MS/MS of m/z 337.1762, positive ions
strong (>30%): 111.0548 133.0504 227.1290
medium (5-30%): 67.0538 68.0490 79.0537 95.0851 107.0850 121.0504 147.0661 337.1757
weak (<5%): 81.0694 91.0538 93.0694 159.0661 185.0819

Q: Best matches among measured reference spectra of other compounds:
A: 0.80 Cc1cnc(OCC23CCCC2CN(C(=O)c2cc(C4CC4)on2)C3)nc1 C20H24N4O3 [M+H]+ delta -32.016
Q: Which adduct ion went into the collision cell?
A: [M+H]+
Q: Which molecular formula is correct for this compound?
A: C18H20N6O
Q: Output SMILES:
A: Cc1ccnc(OCC23CCCC2CN(c2nccc(C#N)n2)C3)n1
Q: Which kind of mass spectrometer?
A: Orbitrap ID-X
Q: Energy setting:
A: merged NCE 15/20/60
